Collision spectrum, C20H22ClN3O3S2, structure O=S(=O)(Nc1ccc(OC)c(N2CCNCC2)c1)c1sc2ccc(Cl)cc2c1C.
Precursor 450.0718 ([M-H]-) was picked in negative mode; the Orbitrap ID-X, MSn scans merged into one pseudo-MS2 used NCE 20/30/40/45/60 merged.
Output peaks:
tall [over 30%]: 180.9882 [C9H6ClS-] 450.0698 [C20H21ClN3O3S2-]
medium [5 to 30%]: 244.9494 435.0464 [C19H18ClN3O3S2-]
short [up to 5%]: 135.0006 181.9596 224.9778
